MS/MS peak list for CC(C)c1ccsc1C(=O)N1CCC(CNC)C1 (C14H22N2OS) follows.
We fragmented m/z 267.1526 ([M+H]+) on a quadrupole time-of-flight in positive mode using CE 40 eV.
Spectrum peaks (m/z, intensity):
# m/e	intensity (%)	ion
153.0374	100	C8H9OS+
135.0268	74	C8H7S+
125.0425	28	C7H9S+
91.0547	25
97.0111	15
120.0574	14
125.0061	8
111.0267	5	C6H7S+
134.0190	3	C8H6S+
138.0140	3	C7H6OS+
123.0267	3	C7H7S+
119.0498	3
